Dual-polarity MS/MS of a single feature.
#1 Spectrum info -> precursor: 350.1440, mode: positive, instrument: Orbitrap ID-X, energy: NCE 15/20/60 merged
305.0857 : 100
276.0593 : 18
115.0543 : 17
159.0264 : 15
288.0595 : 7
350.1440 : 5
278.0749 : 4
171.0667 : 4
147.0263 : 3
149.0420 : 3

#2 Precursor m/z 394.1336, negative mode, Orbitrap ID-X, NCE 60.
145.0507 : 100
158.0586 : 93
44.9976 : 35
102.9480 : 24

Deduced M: 349.1367 from 350.1440 as [M+H]+; 349.1354 from 394.1336 as [M+HCOO]-.
Based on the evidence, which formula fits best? C19H19N5S. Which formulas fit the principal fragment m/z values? from the [M+H]+ precursor, 305.0857 C17H13N4S+; 288.0595 C17H10N3S+; 171.0667 C9H7N4+; 159.0264 C10H7S+; 147.0263 C9H7S+. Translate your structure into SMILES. CN(C)C(CNc1ncnc2cnccc12)c1csc2ccccc12.
